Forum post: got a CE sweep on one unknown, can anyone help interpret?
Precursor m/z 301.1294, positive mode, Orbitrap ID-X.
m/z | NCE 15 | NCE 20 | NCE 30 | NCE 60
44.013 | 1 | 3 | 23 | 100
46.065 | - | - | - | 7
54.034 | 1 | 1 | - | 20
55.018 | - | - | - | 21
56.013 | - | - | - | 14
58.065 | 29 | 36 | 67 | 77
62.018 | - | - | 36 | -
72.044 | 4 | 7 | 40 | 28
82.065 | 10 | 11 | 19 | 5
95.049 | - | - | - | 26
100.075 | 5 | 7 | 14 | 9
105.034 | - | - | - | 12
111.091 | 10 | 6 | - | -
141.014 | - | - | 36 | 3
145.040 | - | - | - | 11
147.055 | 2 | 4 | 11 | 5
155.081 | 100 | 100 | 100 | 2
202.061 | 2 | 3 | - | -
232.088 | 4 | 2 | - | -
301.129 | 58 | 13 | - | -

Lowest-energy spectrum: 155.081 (C7H11N2O2+) on top. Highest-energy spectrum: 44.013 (CH2NO+) on top.
{"adduct": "[M+H]+", "fragments": "155.081 C7H11N2O2+, 147.055 C8H7N2O+, 145.040 C8H5N2O+, 100.075 C5H10NO+, 95.049 C6H7O+, 82.065 C5H8N+, 72.044 C3H6NO+, 58.065 C3H8N+", "formula": "C15H16N4O3", "smiles": "CCNC(=O)C1CN(C(=O)c2nnc(-c3ccccc3)o2)C1"}
